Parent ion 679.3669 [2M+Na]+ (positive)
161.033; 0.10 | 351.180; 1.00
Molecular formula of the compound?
C18H24N4O2
Calculated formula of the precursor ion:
C36H48N8NaO4+
Annotated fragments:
351.180 C18H24N4NaO2+; 161.033 C6H6N2NaO2+
Give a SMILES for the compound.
Cc1cc(CNC(=O)N2CCN(c3cccc(C)c3C)CC2)no1
Which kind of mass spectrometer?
Bruker timsTOF Pro 2
Collision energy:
40 eV
Collision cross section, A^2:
269.0
